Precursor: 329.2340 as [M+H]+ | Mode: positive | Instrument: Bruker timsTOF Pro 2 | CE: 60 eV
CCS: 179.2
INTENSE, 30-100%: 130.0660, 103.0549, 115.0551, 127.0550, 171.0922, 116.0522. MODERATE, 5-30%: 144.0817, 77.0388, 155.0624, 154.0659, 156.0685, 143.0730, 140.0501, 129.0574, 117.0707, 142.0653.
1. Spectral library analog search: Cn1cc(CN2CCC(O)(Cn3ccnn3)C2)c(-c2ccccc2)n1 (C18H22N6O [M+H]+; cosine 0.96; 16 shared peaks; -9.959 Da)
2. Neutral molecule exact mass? 328.2263
3. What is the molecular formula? C19H28N4O
4. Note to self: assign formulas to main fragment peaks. 171.0922 C11H11N2+, 156.0685 C10H8N2+, 155.0624 C10H7N2+, 154.0659 C11H8N+, 142.0653 C10H8N+, 140.0501 C10H6N+, 77.0388 C6H5+
5. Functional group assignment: alcohol, tertiary amine, benzene ring, piperazine, pyrazole
6. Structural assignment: CCC(CO)N1CCN(Cc2cn(C)nc2-c2ccccc2)CC1
7. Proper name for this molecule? 2-{4-[(1-methyl-3-phenyl-1H-pyrazol-4-yl)methyl]piperazin-1-yl}butan-1-ol
